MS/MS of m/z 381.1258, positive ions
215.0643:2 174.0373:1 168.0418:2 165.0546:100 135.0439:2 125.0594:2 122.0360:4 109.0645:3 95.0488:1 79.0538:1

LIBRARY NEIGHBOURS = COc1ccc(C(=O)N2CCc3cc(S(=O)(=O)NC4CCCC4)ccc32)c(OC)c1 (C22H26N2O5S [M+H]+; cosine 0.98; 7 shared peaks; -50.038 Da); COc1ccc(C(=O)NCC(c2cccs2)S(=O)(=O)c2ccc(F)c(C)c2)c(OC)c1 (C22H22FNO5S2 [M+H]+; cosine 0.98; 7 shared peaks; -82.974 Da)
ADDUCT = [M+H]+
NEUTRAL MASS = 380.1195
FORMULA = C21H20N2O3S
GROUPS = amide; methoxy; benzene ring; thiazole
SMILES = c12cc(-c3csc(C)n3)ccc1N(C(=O)c1ccc(OC)cc1OC)CC2
NAME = 1-(2,4-DIMETHOXYBENZOYL)-5-(2-METHYL-1,3-THIAZOL-4-YL)-2,3-DIHYDRO-1H-INDOLE
INSTRUMENT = Orbitrap ID-X
COLLISION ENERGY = NCE 60
